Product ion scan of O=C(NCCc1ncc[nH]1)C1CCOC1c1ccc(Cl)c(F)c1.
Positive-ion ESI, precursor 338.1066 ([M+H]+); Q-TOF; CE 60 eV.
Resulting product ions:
strong (>30%): 95.0611
medium (5-30%): 81.0453 [C4H5N2+] 82.0532 [C4H6N2+] 138.0672
weak (<5%): 143.0071 [C7H5ClF+]
